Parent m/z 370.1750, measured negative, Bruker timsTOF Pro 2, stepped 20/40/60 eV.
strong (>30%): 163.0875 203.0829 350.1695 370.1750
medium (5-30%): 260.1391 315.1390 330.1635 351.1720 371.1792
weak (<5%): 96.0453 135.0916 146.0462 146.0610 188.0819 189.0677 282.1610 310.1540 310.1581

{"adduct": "[M-H]-", "formula": "C18H24F3N3O2", "smiles": "CN(C)C(=O)c1cccc(NC(=O)CN2CCC(C(F)(F)F)C2(C)C)c1"}
